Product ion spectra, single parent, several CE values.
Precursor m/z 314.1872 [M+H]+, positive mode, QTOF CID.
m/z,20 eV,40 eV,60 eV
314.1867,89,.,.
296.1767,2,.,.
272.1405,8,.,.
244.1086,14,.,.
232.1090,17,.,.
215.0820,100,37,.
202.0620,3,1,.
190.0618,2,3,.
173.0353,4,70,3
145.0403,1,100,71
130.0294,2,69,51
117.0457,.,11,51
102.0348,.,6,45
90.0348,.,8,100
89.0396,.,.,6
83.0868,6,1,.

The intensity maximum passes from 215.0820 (C12H11N2O2+) at low energy to 90.0348 (C6H4N+) at high energy.
1. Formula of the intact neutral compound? C18H23N3O2
2. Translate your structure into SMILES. c1ccc2c(=O)n(C(C)C)nc(C(=O)N3CCCC3(C)C)c2c1
